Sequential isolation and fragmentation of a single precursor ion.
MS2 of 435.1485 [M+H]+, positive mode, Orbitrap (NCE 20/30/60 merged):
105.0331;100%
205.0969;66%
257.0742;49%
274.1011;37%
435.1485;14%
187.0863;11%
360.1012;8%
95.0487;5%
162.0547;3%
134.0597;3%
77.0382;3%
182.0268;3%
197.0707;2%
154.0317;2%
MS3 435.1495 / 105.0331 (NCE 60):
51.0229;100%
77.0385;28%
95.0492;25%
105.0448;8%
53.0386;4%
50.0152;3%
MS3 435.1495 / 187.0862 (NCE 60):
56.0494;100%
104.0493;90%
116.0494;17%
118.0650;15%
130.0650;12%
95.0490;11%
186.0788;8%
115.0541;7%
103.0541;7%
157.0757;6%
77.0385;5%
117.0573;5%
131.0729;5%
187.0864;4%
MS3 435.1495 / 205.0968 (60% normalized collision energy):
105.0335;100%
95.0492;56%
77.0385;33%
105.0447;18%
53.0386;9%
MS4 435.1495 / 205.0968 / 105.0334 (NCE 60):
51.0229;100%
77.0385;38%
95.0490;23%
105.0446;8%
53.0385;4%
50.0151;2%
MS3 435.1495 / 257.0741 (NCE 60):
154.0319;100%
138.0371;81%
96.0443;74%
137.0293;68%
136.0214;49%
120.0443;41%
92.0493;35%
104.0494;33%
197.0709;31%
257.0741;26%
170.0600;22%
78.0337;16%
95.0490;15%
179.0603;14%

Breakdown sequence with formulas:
C23H23N4O3S+, minus C16H18N4O2S gives C7H5O+
C23H23N4O3S+, minus C12H10N2OS gives C11H13N2O2+, minus C4H8N2O gives C7H5O+
C23H23N4O3S+, minus C9H10N2O2 gives C14H13N2OS+
Formula	C23H22N4O3S
Smiles	O=C(CNC(=O)c1ccccc1)NCCSc1ccc(C(=O)Nc2ccccc2)cn1
Name	N-PHENYL-6-({2-[2-(PHENYLFORMAMIDO)ACETAMIDO]ETHYL}SULFANYL)PYRIDINE-3-CARBOXAMIDE
